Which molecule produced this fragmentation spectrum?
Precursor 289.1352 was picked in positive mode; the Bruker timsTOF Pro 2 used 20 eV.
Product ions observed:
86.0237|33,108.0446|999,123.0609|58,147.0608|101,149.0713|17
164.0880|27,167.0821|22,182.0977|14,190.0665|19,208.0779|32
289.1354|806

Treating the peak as [M+H]+ leaves a neutral of 289.1352 - 1.0073 = 288.1279 Da.
The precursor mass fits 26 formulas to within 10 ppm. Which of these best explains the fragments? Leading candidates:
C16H17FN2O2 +1.8 ppm, 100%
C13H18F2N2O3 -2.2 ppm, 89%
C9H14F2N8O +7.1 ppm, 91%
C13H21FN2O2S -9.9 ppm, 89%
Since C16H17FN2O2 explains more fragment intensity than any rival, it was chosen (+1.8 ppm, RDBE 9).
Fragment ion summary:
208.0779 C11H11FNO2+, loss of C5H7N
147.0608 C10H8F+, loss of C6H10N2O2
123.0609 C8H8F+, loss of C8H10N2O2
108.0446 C6H6NO+, loss of C10H12FNO
86.0237 C3H4NO2+, loss of C13H14FN
For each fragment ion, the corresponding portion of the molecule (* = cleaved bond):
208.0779 *C(=O)N1CC(O)CC1c1ccc(F)cc1
123.0609 *CC(*)c1ccc(F)cc1
108.0446 *C(=O)c1cc[nH]c1C
Which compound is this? 5-(4-fluorophenyl)-1-(2-methyl-1H-pyrrole-3-carbonyl)pyrrolidin-3-ol, C16H17FN2O2, SMILES O=C(c1cc[nH]c1C)N1CC(O)CC1c1ccc(F)cc1.
Record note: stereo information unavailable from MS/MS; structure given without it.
